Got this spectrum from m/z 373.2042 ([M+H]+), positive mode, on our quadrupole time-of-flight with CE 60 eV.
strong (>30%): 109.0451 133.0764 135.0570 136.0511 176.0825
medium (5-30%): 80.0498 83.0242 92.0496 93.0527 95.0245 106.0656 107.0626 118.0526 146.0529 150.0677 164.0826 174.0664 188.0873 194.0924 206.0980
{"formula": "C20H25FN4O2", "smiles": "Cn1nc(C2CCCO2)cc1NC(=O)N1CCCC1Cc1cccc(F)c1"}
